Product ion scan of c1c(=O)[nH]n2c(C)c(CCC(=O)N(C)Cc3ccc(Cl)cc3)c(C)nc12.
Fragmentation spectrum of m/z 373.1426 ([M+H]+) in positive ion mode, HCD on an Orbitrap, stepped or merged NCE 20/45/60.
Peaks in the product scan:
# abundant [over 30%]
176.0820	125.0151	373.1422
# less abundant [5 to 30%]
218.0928	148.0868	190.0976	121.0758
# low abundance [up to 5%]
178.0613	94.0647
